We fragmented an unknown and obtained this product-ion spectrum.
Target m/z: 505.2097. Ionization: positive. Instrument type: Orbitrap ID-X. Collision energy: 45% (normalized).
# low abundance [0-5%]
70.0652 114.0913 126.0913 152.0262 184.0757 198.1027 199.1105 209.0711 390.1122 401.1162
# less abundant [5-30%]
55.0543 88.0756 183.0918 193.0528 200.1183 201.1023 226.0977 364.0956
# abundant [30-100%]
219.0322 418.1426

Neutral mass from [M+H]+: 505.2097 - 1.0073 = 504.2024 Da.
A 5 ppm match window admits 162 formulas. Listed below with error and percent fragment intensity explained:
C28H24N8O2 +0.4 ppm, 100%
C25H33FN4O2S2 -0.9 ppm, 100%
C27H29ClN6O2 -3.2 ppm, 100%
In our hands C27H29ClN6O2 and C28H24N8O2 covered the product ions equally; we went with C27H29ClN6O2 (-3.2 ppm, RDBE 16).
Main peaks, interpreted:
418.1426 C23H21ClN5O+, loss of morpholine (C4H9NO)
226.0977 C13H12N3O+, loss of C14H18ClN3O
219.0322 C11H8ClN2O+, loss of C16H22N4O
193.0528 C10H10ClN2+, loss of C17H20N4O2
55.0543 C4H7+, loss of C23H23ClN6O2
Assign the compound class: Anilides
With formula C27H29ClN6O2, the structure that explains the spectrum is c1c(NC(=O)c2cnn(-c3ccc(Cl)cc3)c2C)ccc(N2CCC(N3CCOCC3)CC2)c1C#N.
